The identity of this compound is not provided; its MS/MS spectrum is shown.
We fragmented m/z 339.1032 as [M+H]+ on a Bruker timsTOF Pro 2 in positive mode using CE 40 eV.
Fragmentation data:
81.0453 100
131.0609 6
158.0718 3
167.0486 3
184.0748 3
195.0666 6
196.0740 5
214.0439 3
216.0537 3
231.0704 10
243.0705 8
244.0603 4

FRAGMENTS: 244.0603 C14H6N5+, 243.0705 C12H11N4S+, 231.0704 C11H11N4S+, 214.0439 C11H8N3S+, 195.0666 C11H7N4+, 81.0453 C4H5N2+
FORMULA: C16H14N6OS
RDBE: 13
SMILES: CSc1nn(-c2ccccc2)c(NC(=O)Cn2cccn2)c1C#N
NAME: N-[4-cyano-3-(methylsulfanyl)-1-phenyl-1H-pyrazol-5-yl]-2-(1H-pyrazol-1-yl)acetamide
